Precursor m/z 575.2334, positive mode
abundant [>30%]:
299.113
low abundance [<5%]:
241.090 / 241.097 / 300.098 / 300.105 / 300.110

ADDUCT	[2M+Na]+
FORMULA	C13H16N4O3
RDBE	8
INSTRUMENT	Bruker timsTOF Pro 2
COLLISION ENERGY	60 eV
CCS	230.7
